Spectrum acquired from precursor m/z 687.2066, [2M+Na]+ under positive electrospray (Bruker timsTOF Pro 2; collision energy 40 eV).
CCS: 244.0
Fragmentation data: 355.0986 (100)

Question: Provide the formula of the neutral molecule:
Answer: C16H14F2N4O2
Question: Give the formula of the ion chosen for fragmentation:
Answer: C32H28F4N8NaO4+
